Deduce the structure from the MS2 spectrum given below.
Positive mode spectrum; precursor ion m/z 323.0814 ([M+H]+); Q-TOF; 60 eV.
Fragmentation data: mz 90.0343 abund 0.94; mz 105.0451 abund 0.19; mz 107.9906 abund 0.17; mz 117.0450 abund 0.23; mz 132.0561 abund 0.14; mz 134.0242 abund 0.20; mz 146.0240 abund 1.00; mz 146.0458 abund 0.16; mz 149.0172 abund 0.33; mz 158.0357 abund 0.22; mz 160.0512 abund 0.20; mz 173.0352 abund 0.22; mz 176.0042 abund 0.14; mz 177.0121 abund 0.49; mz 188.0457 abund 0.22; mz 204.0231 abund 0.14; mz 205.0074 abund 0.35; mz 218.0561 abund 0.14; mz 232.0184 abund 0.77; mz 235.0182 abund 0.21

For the [M+H]+ case the neutral comes to 323.0814 - 1.0073 = 322.0741 Da.
Accurate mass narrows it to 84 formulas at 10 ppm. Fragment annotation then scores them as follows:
C13H11F5N2O2 +0.2 ppm, 72%
C12H12FN6O2P -0.7 ppm, 80%
C13H14N4O4S +1.7 ppm, 100%
Note: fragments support C13H14N4O4S best. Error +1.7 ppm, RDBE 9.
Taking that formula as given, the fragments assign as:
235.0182 C10H7N2O3S+, loss of C3H8N2O
232.0184 C10H6N3O2S+, loss of C3H9NO2
205.0074 C9H5N2O2S+, loss of C4H10N2O2
188.0457 C9H6N3O2+, loss of C4H9NO2S
177.0121 C8H5N2OS+, loss of C5H10N2O3
173.0352 C9H5N2O2+, loss of C4H10N2O2S
158.0357 C8H4N3O+, loss of C5H11NO3S
All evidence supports C13H14N4O4S with the connectivity CNC(=O)CSc1nc2nc(C)cc(C(=O)OC)c2c(=O)[nH]1.
